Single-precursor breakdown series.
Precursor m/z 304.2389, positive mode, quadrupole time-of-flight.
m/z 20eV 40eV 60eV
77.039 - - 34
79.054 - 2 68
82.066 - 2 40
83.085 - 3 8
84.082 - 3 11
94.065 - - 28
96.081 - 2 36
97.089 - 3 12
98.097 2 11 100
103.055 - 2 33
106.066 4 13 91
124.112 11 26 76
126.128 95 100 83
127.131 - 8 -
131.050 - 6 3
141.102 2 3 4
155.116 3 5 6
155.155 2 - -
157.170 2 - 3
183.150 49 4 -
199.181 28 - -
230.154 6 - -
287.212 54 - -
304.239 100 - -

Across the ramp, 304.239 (C18H30N3O+) is the base peak at the low end and 98.097 (C6H12N+) at the high end.
What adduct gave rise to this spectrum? [M+H]+
Write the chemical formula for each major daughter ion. 287.212 C18H27N2O+; 199.181 C11H23N2O+; 183.150 C10H19N2O+; 126.128 C8H16N+; 124.112 C8H14N+; 106.066 C7H8N+; 103.055 C8H7+; 98.097 C6H12N+
Identify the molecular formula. C18H29N3O
Compound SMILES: CCN1CCC(N(C)C(=O)CC(N)c2ccccc2)C(C)C1
